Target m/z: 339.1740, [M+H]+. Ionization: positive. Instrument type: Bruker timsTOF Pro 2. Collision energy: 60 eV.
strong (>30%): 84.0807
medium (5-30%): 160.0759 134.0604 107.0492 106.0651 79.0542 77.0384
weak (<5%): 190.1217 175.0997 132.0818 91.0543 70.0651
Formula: C17H26N2O3S
Precursor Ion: C17H27N2O3S+
Smiles: Cc1ccc(NC(=O)C(C)(C)C)cc1S(=O)(=O)N1CCCCC1
